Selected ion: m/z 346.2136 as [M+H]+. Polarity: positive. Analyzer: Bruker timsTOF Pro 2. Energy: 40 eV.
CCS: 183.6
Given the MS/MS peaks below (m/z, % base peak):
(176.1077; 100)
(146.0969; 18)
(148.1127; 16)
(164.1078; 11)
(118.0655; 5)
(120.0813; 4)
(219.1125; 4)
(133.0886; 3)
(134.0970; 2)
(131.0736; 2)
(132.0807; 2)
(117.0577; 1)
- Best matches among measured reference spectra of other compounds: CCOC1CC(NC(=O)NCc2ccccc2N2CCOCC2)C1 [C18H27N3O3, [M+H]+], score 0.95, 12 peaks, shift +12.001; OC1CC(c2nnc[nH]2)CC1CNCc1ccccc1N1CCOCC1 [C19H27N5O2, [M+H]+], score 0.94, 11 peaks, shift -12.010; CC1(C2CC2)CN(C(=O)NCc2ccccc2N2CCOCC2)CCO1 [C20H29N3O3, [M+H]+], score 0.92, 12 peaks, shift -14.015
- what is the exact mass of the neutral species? 345.2052
- Elemental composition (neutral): C19H27N3O3
- Can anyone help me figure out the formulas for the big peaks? 176.1077 C11H14NO+, 148.1127 C10H14N+, 146.0969 C10H12N+
- Please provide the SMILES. O=C(NCc1ccccc1N1CCOCC1)NC1CCOC1C1CC1
- What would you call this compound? 3-(2-cyclopropyloxolan-3-yl)-1-{[2-(morpholin-4-yl)phenyl]methyl}urea
